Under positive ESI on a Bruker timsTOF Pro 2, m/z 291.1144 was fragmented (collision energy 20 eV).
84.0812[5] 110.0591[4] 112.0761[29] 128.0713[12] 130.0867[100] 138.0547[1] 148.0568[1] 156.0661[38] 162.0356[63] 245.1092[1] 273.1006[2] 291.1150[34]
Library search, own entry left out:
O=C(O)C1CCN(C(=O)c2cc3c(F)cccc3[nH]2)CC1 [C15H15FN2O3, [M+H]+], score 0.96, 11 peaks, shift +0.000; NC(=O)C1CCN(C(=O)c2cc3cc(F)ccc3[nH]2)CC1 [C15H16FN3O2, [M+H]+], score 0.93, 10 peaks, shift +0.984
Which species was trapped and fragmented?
[M+H]+
Which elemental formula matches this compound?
C15H15FN2O3
Which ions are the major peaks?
162.0356 C9H5FNO+, 156.0661 C7H10NO3+, 130.0867 C6H12NO2+, 128.0713 C6H10NO2+, 112.0761 C6H10NO+
Indicative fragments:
84.0812 = tetrahydropyridinium (piperidine type)
What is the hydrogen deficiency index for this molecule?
9
SMILES:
O=C(O)C1CCN(C(=O)c2cc3cc(F)ccc3[nH]2)CC1
